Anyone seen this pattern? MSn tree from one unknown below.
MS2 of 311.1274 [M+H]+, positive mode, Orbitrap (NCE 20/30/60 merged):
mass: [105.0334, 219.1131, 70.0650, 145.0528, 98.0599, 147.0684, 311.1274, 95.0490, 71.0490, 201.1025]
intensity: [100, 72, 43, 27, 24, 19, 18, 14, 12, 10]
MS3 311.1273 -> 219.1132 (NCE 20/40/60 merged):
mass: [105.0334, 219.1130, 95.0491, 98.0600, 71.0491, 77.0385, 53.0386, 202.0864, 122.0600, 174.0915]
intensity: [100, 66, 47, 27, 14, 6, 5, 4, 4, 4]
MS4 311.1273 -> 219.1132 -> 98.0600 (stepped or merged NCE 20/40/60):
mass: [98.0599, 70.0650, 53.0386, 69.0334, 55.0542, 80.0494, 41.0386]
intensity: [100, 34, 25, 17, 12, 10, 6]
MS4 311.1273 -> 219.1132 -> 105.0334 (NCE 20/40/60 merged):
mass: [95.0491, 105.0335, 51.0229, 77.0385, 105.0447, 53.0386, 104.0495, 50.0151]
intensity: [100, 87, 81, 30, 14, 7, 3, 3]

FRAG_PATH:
C14H20ClN4O2+ -(C2H5ClN2)-> C12H15N2O2+ -(C7H7NO)-> C5H8NO+
C14H20ClN4O2+ -(C2H5ClN2)-> C12H15N2O2+ -(C5H10N2O)-> C7H5O+
formula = C14H19ClN4O2
class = Benzenoids > Benzene and substituted derivatives > Benzoic acids and derivatives
smiles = NC(=O)C(CCCN=C(N)CCl)NC(=O)c1ccccc1
name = Cl-amidine
